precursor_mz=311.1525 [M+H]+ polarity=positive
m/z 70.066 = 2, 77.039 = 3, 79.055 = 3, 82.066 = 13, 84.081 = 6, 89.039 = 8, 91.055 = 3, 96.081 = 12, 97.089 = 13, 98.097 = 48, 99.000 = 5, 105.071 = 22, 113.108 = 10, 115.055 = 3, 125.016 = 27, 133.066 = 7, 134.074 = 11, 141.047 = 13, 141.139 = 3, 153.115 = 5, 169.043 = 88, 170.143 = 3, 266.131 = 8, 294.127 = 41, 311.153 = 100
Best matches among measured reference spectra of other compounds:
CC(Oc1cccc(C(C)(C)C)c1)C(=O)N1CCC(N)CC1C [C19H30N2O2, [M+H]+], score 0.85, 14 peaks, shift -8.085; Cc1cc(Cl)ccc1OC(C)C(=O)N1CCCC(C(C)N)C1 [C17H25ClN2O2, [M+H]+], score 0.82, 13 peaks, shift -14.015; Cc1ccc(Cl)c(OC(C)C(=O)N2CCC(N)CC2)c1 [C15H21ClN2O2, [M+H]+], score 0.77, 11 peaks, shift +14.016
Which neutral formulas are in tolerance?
C16H23ClN2O2 (+1.3 ppm), C15H23N2O3P (+1.9 ppm), C9H17F3N8O (-8.1 ppm); 32 CHNOPSFCl formulas within 10 ppm
Which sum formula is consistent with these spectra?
C16H23ClN2O2
Characteristic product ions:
125.016 = chlorobenzyl
Unsaturation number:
6
Which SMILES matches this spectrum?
Cc1ccc(Cl)c(OC(C)C(=O)N2CCC(N)CC2C)c1
Instrument:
Bruker timsTOF Pro 2
Collision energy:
20/40/60 eV combined
CCS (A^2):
171.5
